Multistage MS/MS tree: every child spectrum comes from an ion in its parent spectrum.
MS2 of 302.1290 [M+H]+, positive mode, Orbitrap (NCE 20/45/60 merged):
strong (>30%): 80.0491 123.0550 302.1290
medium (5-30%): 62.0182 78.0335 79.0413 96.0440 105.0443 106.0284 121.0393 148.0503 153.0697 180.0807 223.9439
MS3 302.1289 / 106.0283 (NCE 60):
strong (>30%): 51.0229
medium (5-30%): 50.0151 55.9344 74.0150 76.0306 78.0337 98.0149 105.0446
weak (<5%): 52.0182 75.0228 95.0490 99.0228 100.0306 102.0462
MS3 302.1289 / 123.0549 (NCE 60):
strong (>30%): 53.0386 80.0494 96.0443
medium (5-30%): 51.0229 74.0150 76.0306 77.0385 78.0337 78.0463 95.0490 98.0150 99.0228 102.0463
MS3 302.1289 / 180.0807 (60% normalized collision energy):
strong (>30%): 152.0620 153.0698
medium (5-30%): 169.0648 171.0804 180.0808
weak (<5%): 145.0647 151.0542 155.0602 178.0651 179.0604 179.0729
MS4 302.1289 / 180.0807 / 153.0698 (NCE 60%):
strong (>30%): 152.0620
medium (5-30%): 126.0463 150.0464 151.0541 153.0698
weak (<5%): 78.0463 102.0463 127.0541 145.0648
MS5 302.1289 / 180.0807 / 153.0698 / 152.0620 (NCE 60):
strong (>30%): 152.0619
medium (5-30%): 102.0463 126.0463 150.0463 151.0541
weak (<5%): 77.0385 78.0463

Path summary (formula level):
C19H16N3O+, minus C13H12N2 gives C6H4NO+
C19H16N3O+, minus C13H9N gives C6H7N2O+
C19H16N3O+, minus C6H6N2O gives C13H10N+, minus CHN gives C12H9+, minus H gives C12H8+
- Molecular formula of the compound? C19H15N3O
- Structure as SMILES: O=C(NN=Cc1ccc2c3c(cccc13)CC2)c1cccnc1
